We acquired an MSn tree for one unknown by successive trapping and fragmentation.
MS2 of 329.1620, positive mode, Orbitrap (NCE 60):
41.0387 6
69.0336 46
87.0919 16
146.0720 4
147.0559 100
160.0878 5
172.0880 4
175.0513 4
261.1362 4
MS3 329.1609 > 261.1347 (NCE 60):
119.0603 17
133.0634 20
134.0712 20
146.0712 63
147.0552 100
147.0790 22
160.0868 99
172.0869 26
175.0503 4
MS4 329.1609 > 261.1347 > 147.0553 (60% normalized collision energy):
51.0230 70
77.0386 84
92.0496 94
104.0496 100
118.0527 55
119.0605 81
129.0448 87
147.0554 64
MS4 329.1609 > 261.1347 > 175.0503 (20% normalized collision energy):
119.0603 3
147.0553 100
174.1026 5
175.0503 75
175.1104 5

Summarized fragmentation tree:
C17H21N4O3+ -(C4H4O)-> C13H17N4O2+ -(C5H10N2O)-> C8H7N2O+
C17H21N4O3+ -(C4H4O)-> C13H17N4O2+ -(C4H10N2)-> C9H7N2O2+
Adduct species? [M+H]+. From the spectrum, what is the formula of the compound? C17H20N4O3. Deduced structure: O=C1CC(C(=O)N2CCN(C(=O)C3CC3)CC2)c2cccnc2N1.
